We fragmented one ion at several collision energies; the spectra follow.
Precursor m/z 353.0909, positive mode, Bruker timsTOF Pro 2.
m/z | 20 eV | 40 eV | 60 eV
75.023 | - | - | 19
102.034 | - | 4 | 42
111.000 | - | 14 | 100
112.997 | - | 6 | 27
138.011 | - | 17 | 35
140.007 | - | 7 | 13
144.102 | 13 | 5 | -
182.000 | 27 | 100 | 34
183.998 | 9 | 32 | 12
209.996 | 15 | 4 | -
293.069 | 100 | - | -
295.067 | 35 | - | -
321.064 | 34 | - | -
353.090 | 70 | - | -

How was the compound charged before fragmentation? [M+H]+. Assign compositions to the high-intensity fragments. 321.064 C15H14ClN2O4+; 293.069 C14H14ClN2O3+; 209.996 C9H5ClNO3+; 182.000 C8H5ClNO2+; 144.102 C7H14NO2+; 138.011 C7H5ClN+; 102.034 C7H4N+; 75.023 C6H3+. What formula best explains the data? C16H17ClN2O5. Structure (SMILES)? Clc1ccc2c(c1)oc(=O)n2CC(=O)N1CCC(C(=O)OC)CC1.
